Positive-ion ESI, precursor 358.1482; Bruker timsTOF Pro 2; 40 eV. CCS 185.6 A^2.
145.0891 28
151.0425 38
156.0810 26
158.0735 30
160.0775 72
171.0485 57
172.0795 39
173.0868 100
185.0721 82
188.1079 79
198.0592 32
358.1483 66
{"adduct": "[M+H]+", "neutral_mass": "357.1401", "formula": "C18H17F2N5O", "fragments": "188.1079 C12H14NO+; 171.0485 C6H5F2N4+; 160.0775 C10H10NO+", "groups": "methoxy, benzene ring", "smiles": "COc1ccc2c(c1)C1(CC1)CN(c1ccc3nnc(C(F)F)n3n1)C2"}
